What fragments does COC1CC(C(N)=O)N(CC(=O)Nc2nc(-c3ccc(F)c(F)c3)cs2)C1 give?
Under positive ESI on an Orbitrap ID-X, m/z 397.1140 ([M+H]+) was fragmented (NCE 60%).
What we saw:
<peaks>
  <peak mass="53.039" rel_int="3"/>
  <peak mass="68.049" rel_int="54"/>
  <peak mass="80.049" rel_int="83"/>
  <peak mass="84.044" rel_int="9"/>
  <peak mass="100.076" rel_int="100"/>
  <peak mass="108.044" rel_int="64"/>
  <peak mass="112.076" rel_int="11"/>
  <peak mass="140.071" rel_int="40"/>
  <peak mass="171.008" rel_int="3"/>
  <peak mass="213.029" rel_int="33"/>
  <peak mass="225.030" rel_int="9"/>
  <peak mass="239.009" rel_int="3"/>
</peaks>
